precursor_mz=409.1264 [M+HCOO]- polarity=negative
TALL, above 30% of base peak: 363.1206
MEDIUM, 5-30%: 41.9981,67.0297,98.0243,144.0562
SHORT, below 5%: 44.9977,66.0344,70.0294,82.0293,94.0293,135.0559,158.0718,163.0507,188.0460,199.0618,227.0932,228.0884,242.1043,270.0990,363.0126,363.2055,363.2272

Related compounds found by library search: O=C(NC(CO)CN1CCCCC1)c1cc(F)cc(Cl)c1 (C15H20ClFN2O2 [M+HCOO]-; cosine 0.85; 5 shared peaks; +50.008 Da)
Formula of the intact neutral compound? C18H16N6O3
What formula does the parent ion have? C19H17N6O5-
What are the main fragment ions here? 363.1206 C18H15N6O3-; 144.0562 C8H6N3-; 70.0294 C3H4NO-; 67.0297 C3H3N2-; 41.9981 CNO-
Which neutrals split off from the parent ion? CH2O2 (formic acid from the adduct) to 363.1206
Which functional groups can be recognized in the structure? amide, pyridine, furan, imidazole
Annotated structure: O=C(CCc1nc(-c2ccco2)no1)NCc1ccnc(-n2ccnc2)c1
Instrument: Orbitrap ID-X
CE: stepped or merged NCE 15/20/60
